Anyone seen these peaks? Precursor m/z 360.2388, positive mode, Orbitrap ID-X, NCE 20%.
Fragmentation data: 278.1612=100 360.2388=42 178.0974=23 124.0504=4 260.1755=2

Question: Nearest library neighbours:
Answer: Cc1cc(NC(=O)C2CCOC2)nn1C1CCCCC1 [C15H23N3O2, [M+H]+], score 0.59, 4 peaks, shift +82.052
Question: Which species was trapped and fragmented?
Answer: [M+H]+
Question: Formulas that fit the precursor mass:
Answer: C19H29N5O2 (-1.7 ppm), C10H31FN9O2P (-2.0 ppm), C16H30FN5O3 (-4.9 ppm); 10 CHNOPSFCl formulas within 5 ppm
Question: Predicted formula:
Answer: C19H29N5O2
Question: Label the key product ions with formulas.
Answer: 278.1612 C13H20N5O2+; 178.0974 C9H12N3O+; 124.0504 C5H6N3O+
Question: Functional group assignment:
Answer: urea, piperidine
Question: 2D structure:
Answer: O=C1NCCCN1C1CCN(c2cncc(OC3CCCCC3)n2)CC1
